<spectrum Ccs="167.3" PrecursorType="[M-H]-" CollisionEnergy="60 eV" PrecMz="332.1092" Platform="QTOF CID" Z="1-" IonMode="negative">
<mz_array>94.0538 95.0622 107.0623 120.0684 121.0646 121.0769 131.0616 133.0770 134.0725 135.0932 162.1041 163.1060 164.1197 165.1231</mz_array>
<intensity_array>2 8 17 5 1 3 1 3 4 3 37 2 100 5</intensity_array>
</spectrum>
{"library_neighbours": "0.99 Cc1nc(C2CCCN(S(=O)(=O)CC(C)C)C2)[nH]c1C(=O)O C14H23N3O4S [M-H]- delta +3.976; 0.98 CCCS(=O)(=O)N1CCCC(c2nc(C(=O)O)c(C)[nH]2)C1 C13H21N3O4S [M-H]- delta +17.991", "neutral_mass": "333.1159", "formula": "C13H20FN3O4S", "fragments": "164.1197 C9H14N3-; 162.1041 C9H12N3-; 134.0725 C7H8N3-", "smiles": "Cc1nc(C2CCCN(S(=O)(=O)CCCF)C2)[nH]c1C(=O)O"}
